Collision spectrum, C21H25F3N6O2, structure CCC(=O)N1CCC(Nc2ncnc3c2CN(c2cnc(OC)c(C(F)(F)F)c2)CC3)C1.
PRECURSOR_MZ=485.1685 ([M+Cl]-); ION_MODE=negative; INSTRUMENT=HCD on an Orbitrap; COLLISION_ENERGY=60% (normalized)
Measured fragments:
68.995/32 = CF3-
72.045/51 = C3H6NO-
158.072/14 = C9H8N3-
160.088/90 = C9H10N3-
172.088/25 = C10H10N3-
176.020/30
189.114/100 = C10H13N4-
245.140/94 = C13H17N4O-
